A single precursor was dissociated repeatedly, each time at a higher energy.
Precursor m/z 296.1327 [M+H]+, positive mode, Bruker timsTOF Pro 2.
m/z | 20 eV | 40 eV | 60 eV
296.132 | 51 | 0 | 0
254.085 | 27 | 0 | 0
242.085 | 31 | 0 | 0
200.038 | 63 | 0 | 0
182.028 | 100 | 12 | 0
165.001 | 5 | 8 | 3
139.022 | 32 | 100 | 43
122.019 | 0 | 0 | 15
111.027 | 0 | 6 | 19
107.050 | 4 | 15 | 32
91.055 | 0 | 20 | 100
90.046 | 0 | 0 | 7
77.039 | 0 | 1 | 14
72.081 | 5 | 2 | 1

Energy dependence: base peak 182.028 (C8H8NO2S+) at low CE -> 91.055 (C7H7+) at high CE.
Question: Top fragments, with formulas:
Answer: 254.085 C12H16NO3S+; 242.085 C11H16NO3S+; 200.038 C8H10NO3S+; 182.028 C8H8NO2S+; 139.022 C7H7OS+; 122.019 C7H6S+; 111.027 C6H7S+; 91.055 C7H7+
Question: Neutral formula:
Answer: C15H21NO3S
Question: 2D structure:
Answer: C=CC(C)NC(=O)Cc1ccc(S(=O)(=O)C(C)C)cc1
